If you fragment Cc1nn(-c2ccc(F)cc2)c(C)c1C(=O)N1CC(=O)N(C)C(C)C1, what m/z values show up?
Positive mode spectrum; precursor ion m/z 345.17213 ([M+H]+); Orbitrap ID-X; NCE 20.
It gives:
WEAK, ≤ 5 %: [72.08070]
STRONG, > 30 %: [127.08643 / 217.07720 / 345.17150]
